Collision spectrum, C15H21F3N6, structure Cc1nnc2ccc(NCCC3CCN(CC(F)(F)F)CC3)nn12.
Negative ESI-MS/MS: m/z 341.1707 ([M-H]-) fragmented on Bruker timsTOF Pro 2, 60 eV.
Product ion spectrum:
+++ [above 30% of base peak]: 133.0516 [C6H5N4-] 106.0412
++ [5-30%]: 148.0629 [C6H6N5-] 116.0246 [C6H2N3-] 108.0562 105.0471 104.0377 89.0151
+ [below 5%]: 132.0463 117.0430 95.0499 90.0229
CCS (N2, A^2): 185.3
